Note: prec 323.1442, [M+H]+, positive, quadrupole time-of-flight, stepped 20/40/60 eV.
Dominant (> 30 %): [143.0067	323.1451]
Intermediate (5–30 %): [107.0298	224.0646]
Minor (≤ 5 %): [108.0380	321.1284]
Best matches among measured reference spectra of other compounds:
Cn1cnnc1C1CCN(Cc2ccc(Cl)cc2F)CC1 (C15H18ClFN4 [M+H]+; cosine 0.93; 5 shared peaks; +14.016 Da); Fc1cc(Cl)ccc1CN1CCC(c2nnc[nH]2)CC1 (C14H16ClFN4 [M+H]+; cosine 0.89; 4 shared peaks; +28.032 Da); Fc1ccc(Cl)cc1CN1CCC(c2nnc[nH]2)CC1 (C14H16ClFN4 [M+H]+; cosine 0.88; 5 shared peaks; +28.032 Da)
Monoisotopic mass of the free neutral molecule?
322.1361
Give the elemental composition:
C16H20ClFN4
Can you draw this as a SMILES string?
Clc1ccc(CN2CCC(c3nncn3CC)CC2)c(F)c1
